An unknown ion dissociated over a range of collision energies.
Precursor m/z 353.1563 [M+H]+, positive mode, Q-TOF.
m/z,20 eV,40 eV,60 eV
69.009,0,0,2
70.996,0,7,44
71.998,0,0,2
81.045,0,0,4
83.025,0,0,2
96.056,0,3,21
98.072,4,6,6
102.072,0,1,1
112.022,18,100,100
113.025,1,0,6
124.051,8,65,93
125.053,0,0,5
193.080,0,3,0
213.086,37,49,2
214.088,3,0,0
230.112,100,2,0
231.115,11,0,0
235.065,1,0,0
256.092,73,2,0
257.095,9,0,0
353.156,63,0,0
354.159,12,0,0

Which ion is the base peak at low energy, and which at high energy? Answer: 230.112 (C10H17FN3S+) and 112.022 (C5H6NS+), respectively.
Top-ranked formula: C15H21FN6OS
What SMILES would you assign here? Cc1nc(CN2CC(F)CC2CNC(=O)Nc2ccn(C)n2)cs1
